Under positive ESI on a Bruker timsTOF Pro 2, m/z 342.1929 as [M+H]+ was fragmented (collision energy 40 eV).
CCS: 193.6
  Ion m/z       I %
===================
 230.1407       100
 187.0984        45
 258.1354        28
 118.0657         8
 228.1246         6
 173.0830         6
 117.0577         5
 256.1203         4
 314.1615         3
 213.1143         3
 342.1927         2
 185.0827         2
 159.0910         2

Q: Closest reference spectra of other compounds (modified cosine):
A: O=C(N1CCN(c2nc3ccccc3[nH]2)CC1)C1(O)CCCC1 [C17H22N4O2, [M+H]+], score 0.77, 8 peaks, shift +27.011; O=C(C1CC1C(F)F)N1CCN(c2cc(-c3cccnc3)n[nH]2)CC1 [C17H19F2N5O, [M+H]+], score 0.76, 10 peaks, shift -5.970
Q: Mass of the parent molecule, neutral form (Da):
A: 341.1852
Q: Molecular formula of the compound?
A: C18H23N5O2
Q: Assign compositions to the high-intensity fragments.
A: 258.1354 C13H16N5O+; 230.1407 C12H16N5+; 228.1246 C12H14N5+; 187.0984 C10H11N4+; 118.0657 C8H8N+
Q: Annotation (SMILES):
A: O=C(C(O)C1CCC1)N1CCN(c2cc(-c3cccnc3)n[nH]2)CC1
